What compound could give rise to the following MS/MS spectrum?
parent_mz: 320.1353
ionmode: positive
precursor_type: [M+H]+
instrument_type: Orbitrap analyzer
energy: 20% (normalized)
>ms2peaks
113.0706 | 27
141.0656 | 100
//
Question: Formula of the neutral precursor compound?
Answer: C14H17N5O4
Question: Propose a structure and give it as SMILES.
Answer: O=C(NC(N)=O)c1cccc(NC(=O)CN2CCCNC2=O)c1
